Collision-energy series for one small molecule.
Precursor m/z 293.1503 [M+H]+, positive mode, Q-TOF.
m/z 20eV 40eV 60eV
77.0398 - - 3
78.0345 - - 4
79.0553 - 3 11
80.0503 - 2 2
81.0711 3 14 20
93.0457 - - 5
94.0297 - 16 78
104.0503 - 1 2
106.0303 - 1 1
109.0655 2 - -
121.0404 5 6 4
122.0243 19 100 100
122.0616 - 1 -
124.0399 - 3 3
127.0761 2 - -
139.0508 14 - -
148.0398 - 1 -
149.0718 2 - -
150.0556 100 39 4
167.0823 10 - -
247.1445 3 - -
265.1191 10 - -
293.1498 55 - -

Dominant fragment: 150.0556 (C8H8NO2+) at low energy, 122.0243 (C6H4NO2+) at high energy.
formula	C15H20N2O4
smiles	O=C(O)C1CCC(NC(=O)c2cccnc2OCC)CC1
